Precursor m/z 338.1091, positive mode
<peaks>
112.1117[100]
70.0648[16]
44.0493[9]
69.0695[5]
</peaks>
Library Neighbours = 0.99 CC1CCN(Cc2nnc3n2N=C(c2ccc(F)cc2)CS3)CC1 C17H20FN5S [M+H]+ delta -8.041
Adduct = [M+H]+
Neutral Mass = 337.1016
Formula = C16H20ClN3OS
Fragments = 112.1117 C7H14N+; 70.0648 C4H8N+; 44.0493 C2H6N+
Smiles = c1cc(CSc2nnc(CN3CCC(C)CC3)o2)ccc1Cl
Name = 4-chlorobenzyl 5-[(4-methyl-1-piperidinyl)methyl]-1,3,4-oxadiazol-2-yl sulfide
Instrument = Orbitrap ID-X
Collision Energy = NCE 60
